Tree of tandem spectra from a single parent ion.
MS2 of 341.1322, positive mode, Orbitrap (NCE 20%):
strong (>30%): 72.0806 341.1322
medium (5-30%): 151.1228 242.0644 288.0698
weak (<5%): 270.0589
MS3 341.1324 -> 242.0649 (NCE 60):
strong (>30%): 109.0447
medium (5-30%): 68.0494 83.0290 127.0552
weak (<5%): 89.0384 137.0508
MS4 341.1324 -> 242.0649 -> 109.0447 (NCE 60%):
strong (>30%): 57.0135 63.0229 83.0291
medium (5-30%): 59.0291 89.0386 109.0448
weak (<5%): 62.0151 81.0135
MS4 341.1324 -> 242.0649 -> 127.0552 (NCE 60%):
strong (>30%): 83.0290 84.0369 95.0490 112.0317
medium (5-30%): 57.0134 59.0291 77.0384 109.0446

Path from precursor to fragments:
C16H22FN2O3S+ -(C5H9NO)-> C11H13FNO2S+ -(C4H7NO2S)-> C7H6F+
{"adduct": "[M+H]+", "formula": "C16H21FN2O3S", "smiles": "Cc1cc(F)cc(S(=O)(=O)N2CCC(C(=O)N3CCCC3)C2)c1"}
